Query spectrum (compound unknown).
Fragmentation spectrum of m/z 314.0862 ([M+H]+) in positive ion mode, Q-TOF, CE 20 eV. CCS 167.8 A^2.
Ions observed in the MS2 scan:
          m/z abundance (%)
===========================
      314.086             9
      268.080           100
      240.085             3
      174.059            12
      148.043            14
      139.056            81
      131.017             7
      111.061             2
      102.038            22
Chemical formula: C14H16FNO4S. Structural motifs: carboxylic acid, amide, thioether, benzene ring, aryl fluoride. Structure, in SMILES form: N(C(=O)C(C)Oc1cccc(F)c1)C1(C(=O)O)CCSC1. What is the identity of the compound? 3-[2-(3-fluorophenoxy)propanamido]thiolane-3-carboxylic acid.
